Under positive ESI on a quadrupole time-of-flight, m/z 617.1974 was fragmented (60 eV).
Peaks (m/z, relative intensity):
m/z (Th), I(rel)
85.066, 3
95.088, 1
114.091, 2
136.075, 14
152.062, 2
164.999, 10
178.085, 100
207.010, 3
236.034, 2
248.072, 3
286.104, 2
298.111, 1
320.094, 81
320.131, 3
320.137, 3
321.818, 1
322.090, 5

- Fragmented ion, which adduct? [2M+Na]+
- Elemental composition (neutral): C14H19NO4S
- What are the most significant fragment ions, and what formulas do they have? 248.072 C11H15NNaO2S+; 178.085 C8H13NNaO2+; 136.075 C8H10NO+
- What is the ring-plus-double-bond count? 6
- Translate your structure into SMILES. Cc1ccc(C(=O)N(CCC(=O)O)CC2CCCO2)s1
- Best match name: 3-[1-(5-methylthiophen-2-yl)-N-[(oxolan-2-yl)methyl]formamido]propanoic acid
